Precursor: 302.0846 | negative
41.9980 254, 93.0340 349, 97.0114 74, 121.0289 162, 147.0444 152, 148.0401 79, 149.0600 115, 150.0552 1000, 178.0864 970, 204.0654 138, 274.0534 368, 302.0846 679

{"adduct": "[M-H]-", "formula": "C16H17NO3S", "diagnostic_ions": "41.9980 = cyanate", "rdbe": "9", "smiles": "O=C(Cc1cccs1)NCC1(O)CCOc2ccccc21", "instrument": "Orbitrap ID-X", "collision_energy": "stepped or merged NCE 20/30/60"}
